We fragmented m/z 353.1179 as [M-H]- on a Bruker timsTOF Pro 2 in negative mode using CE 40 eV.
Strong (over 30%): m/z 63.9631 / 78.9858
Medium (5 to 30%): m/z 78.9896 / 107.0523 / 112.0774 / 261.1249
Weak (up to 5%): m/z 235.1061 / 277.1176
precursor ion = C16H21N2O5S-
formula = C16H22N2O5S
groups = amide, tertiary amine, benzene ring
smiles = CCN(CC(=O)NC1CCS(=O)(=O)C1)Cc1ccc2c(c1)OCO2
